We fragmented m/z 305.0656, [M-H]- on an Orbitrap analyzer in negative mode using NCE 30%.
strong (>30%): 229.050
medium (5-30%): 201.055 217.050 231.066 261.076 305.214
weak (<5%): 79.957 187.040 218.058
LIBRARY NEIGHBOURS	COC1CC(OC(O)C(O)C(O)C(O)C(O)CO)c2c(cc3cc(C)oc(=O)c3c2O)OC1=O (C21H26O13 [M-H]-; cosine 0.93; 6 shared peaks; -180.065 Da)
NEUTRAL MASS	306.0740
FORMULA	C15H14O7
FRAGMENTS	261.076 C14H13O5-; 229.050 C13H9O4-; 201.055 C12H9O3-
NAME	4-(6,8-Dihydroxy-3-methyl-1-oxo-1H-isochromen-7-yl)-2-methoxybut-3-enoic acid
SMILES	COC(C=Cc1c(O)cc2cc(C)oc(=O)c2c1O)C(=O)O
